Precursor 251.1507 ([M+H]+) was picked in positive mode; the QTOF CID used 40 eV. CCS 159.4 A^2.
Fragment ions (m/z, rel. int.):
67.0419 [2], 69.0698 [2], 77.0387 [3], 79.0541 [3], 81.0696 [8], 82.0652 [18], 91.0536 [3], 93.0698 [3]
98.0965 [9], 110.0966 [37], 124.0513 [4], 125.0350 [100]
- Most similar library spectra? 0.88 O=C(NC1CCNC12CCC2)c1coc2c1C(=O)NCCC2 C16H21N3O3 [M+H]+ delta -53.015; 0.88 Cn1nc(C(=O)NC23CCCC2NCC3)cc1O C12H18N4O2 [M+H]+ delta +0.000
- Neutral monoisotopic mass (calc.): 250.1430
- Candidate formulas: C12H18N4O2 (+1.8 ppm), C9H19FN4O3 (-2.8 ppm), C12H26OS2 (+3.7 ppm), C7H19ClN8 (+5.2 ppm), C11H23ClN2O2 (-5.5 ppm); 7 CHNOPSFCl formulas within 10 ppm
- Deduce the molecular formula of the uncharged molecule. C12H18N4O2
- How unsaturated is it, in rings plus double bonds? 6
- Compound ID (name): N-{5-azaspiro[3.4]octan-8-yl}-5-hydroxy-1-methyl-1H-pyrazole-3-carboxamide
- Structure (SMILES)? Cn1nc(C(=O)NC2CCNC23CCC3)cc1O
